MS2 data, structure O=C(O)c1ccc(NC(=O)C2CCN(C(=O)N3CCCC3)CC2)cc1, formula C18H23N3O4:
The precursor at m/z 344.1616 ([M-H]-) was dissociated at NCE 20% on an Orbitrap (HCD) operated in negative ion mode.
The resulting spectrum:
'203.1192': 8 = C12H15N2O-, '300.1718': 2 = C17H22N3O2-, '344.1615': 100 = C18H22N3O4-
